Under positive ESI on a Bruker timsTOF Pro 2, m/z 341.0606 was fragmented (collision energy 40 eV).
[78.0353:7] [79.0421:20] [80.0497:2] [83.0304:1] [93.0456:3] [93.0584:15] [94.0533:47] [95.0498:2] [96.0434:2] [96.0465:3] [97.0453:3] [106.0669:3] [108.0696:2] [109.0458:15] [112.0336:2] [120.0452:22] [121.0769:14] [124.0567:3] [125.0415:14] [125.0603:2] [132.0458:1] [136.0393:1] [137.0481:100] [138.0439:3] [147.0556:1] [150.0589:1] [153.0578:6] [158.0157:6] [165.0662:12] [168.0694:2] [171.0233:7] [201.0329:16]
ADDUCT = [M+H]+
NEUTRAL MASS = 340.0529
CANDIDATE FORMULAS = C14H13FN2O5S (+1.2 ppm), C15H14F2N2OS2 (+5.2 ppm), C14H13F5O2S (-6.8 ppm), C8H18ClFN2O7S (+7.6 ppm); 119 CHNOPSFCl formulas within 10 ppm
FORMULA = C14H13FN2O5S
PRECURSOR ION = C14H14FN2O5S+
DIAGNOSTIC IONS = 109.0458 = fluorobenzyl
SMILES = c1(S(=O)(=O)NCC(Oc2ccc(F)cc2)C(=O)O)cccnc1
